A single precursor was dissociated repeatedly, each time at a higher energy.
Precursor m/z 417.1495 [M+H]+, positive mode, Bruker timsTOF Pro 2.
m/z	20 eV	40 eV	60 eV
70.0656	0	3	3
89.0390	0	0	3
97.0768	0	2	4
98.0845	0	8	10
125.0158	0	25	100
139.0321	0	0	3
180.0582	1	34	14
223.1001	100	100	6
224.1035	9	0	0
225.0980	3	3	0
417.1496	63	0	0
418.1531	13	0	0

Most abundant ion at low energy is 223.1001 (C12H16ClN2+); at high energy it is 125.0158 (C7H6Cl+).
{"fragments": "223.1001 C12H16ClN2+; 125.0158 C7H6Cl+; 98.0845 C5H10N2+", "formula": "C21H22ClFN4O2", "smiles": "Fc1ccc(OCc2noc(CN3CCN(Cc4cccc(Cl)c4)CC3)n2)cc1"}
